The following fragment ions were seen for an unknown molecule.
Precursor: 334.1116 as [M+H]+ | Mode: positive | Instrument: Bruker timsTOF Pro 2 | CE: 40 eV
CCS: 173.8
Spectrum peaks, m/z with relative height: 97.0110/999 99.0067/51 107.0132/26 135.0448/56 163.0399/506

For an [M+H]+ ion, the uncharged species has mass 334.1116 - 1.0073 = 333.1043 Da.
68 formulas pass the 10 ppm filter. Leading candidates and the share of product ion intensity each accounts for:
C10H19N7O2S2 +0.5 ppm, 100%
C12H14F3N5O3 -1.7 ppm, 100%
C15H13F2N5O2 +1.8 ppm, 100%
C17H19NO4S +2.5 ppm, 100%
C14H17F2NO6 +5.8 ppm, 100%
Both C17H19NO4S and C10H19N7O2S2 account for the product ions equally. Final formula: C17H19NO4S (+2.5 ppm, RDBE 9).
Interpreting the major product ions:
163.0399 C9H7O3+, loss of C8H13NOS
135.0448 C8H7O2+, loss of C9H13NO2S
97.0110 C5H5S+, loss of C12H15NO4
Fragment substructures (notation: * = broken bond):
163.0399 *C(=O)c1ccc2c(c1)OCCO2
135.0448 *c1ccc2c(c1)OCCO2
97.0110 *Cc1cccs1
The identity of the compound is COCCN(Cc1cccs1)C(=O)c1ccc2c(c1)OCCO2, formula C17H19NO4S.
